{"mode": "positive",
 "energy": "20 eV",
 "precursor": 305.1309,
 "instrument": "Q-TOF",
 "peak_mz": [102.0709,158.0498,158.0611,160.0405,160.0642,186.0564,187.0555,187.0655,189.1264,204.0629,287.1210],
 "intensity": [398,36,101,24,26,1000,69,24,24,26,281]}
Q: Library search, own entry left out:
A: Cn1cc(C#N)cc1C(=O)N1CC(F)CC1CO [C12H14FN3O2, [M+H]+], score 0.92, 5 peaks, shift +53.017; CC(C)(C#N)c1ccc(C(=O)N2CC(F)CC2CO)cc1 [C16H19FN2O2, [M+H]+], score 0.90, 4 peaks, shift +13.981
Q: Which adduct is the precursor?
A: [M+H]+
Q: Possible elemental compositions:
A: C10H23Cl2FN4O (+1.1 ppm), C16H17FN2O3 (+4.3 ppm), C9H20N8S2 (-5.3 ppm), C13H21ClF4O (+6.3 ppm), C8H21FN4O5S (+6.4 ppm); 43 CHNOPSFCl formulas within 10 ppm
Q: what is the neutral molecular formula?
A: C16H17FN2O3
Q: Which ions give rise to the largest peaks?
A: 158.0611 C7H9FNO2+; 102.0709 C5H9FN+
Q: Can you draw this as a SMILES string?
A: O=C(Cn1ccc2ccccc2c1=O)N1CC(F)CC1CO
